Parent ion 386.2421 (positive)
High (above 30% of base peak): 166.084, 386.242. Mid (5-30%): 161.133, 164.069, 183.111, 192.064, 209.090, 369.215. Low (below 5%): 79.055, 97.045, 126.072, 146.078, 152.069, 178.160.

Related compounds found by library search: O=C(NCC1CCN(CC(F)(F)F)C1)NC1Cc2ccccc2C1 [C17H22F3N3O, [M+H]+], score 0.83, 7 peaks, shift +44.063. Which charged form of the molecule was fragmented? [M+H]+. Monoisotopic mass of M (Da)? 385.2341. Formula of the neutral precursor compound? C20H30F3N3O. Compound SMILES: CC(C)(C)c1cccc(CCNC(=O)N2CCC(C(F)(F)F)C(CN)C2)c1. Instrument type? Bruker timsTOF Pro 2. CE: 20/40/60 eV combined. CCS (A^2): 184.0.
